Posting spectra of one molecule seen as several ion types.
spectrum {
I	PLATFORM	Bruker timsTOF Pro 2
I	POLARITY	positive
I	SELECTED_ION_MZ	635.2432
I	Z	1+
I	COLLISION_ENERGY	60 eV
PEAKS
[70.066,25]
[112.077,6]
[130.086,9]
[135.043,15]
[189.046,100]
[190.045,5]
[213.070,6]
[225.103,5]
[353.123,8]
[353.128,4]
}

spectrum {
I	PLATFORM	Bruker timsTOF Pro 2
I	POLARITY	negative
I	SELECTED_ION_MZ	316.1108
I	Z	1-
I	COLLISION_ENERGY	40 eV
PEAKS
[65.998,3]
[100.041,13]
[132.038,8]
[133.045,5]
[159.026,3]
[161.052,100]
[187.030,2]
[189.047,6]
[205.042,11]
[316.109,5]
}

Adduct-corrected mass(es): 317.1180 from 635.2432 as [2M+H]+, 317.1181 from 316.1108 as [M-H]-.
Give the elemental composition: C16H16FN3O3. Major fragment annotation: from the [2M+H]+ precursor, 189.046 C10H6FN2O+; 130.086 C6H12NO2+; 112.077 C6H10NO+; 70.066 C4H8N+. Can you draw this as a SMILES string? CC(=O)N1CCC(OC(=O)c2c[nH]nc2-c2ccc(F)cc2)C1.
